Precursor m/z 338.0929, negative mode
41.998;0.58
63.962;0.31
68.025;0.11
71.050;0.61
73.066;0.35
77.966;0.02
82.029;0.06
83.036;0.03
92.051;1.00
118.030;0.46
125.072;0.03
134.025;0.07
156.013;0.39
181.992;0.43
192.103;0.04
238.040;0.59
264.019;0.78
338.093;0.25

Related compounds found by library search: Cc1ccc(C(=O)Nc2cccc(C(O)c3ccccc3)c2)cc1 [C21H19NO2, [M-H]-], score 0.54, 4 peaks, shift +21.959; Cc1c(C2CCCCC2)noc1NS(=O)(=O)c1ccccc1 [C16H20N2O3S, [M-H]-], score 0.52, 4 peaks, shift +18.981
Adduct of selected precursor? [M-H]-
Suggest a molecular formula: C13H17N5O4S
What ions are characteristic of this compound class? 41.998 = cyanate
Predicted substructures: sulfonamide, carbamate, benzene ring
Q: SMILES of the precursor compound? S(=O)(=O)(Nn1cnnc1)c1ccc(NC(=O)OCCCC)cc1
Instrument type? Orbitrap ID-X, MSn scans merged into one pseudo-MS2
Energy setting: stepped or merged NCE 20/40/45/60
